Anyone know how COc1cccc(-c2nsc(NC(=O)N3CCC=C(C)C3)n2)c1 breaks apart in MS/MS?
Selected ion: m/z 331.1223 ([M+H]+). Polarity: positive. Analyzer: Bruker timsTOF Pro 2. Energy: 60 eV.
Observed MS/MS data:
#Ion m/z;Rel. Int.;Annotation
234.0339;25;C10H8N3O2S+
166.0328;208;
151.0098;26;
133.0529;999;
103.0422;215;
96.0813;44;C6H10N+
81.0707;942;C6H9+
80.0503;63;C5H6N+
79.0552;937;C6H7+
77.0394;278;C6H5+
69.0091;43;C2HN2O+
CCS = 181.0
